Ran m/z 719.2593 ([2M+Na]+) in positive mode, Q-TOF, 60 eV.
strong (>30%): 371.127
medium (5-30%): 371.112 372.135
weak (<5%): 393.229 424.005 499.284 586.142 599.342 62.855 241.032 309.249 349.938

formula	C17H21ClN4O2
